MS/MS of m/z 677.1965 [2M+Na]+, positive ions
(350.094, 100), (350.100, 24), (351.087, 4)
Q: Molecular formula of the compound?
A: C17H17N3O2S
Q: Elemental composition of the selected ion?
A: C34H34N6NaO4S2+
Q: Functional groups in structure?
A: amide; benzene ring; piperazine; thiazole
Q: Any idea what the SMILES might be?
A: C1(C(=O)N2CCN(c3nccs3)CC2)=Cc2ccccc2OC1
Q: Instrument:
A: Bruker timsTOF Pro 2
Q: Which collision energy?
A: 20 eV
Q: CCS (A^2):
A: 256.4
